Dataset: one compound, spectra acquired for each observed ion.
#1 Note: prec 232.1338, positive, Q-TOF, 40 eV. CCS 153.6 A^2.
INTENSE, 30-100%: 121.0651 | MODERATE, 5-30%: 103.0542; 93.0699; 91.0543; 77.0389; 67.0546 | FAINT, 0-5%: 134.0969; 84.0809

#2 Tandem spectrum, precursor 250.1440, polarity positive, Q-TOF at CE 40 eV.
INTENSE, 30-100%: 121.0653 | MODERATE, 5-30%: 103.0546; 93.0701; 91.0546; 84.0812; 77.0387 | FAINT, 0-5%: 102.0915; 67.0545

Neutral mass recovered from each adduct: 249.1371 from 232.1338 as [M+H-H2O]+, 249.1367 from 250.1440 as [M+H]+.
FORMULA: C14H19NO3
FRAGMENTS: from the [M+H]+ precursor, 121.0653 C8H9O+; 103.0546 C8H7+; 93.0701 C7H9+; 91.0546 C7H7+; 77.0387 C6H5+
NAME: rac-N-[(1R,3S)-3-hydroxycyclopentyl]-2-(3-hydroxyphenyl)propanamide
SMILES: CC(C(=O)NC1CCC(O)C1)c1cccc(O)c1
